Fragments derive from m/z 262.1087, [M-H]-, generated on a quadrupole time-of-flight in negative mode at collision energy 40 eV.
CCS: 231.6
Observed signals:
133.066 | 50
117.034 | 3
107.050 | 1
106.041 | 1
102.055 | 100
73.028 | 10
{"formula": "C14H17NO4", "smiles": "CC(CNC(=O)C1CCOc2ccccc21)C(=O)O"}
